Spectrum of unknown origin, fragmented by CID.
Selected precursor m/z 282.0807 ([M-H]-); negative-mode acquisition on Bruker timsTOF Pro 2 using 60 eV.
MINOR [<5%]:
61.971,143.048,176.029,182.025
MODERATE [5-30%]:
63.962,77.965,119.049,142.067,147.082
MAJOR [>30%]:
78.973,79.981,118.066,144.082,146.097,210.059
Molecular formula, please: C13H17NO4S. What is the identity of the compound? 3-(5,6,7,8-tetrahydronaphthalene-2-sulfonamido)propanoic acid. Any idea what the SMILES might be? S(=O)(=O)(NCCC(=O)O)c1ccc2c(c1)CCCC2.
